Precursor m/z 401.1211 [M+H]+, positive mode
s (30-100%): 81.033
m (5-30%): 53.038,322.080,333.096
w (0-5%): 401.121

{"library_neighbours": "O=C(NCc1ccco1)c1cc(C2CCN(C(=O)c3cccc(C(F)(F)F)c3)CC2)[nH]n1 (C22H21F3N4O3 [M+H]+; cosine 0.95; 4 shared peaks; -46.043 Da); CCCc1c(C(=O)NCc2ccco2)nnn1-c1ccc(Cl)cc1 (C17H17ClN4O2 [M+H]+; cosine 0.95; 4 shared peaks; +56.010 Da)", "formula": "C20H15F3N4O2", "fragments": "333.096 C16H12F3N4O+, 81.033 C5H5O+, 53.038 C4H5+", "smiles": "Cc1ccc(-c2cc(C(F)(F)F)n3nc(C(=O)NCc4ccco4)cc3n2)cc1", "instrument": "Orbitrap ID-X, MSn scans merged into one pseudo-MS2", "collision_energy": "NCE 15/20/40/60 merged"}
